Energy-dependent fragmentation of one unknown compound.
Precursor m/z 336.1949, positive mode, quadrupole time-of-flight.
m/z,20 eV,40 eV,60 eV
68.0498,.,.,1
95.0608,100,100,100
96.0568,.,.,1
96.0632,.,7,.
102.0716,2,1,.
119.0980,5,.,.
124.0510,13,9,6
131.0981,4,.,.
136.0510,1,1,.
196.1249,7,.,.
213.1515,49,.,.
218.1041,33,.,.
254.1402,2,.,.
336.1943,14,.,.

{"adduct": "[M+H]+", "formula": "C15H22FN7O", "smiles": "Cn1cc(CN2CC(F)CC2CNC(=O)Nc2ccnn2C)cn1"}
